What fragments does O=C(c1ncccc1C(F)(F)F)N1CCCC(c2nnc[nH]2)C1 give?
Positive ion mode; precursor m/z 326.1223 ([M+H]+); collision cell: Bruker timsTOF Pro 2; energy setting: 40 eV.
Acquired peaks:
strong (>30%): 146.0222 [C6H3F3N+]
medium (5-30%): 124.0880 136.0880 174.0169 [C7H3F3NO+] 306.1162 [C14H14F2N5O+]
weak (<5%): 108.0563 109.0768 121.0643 151.0986 237.0830 [C12H11F2N2O+] 286.1100 [C14H13FN5O+] 326.1220 [C14H15F3N5O+]
Collision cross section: 163.7
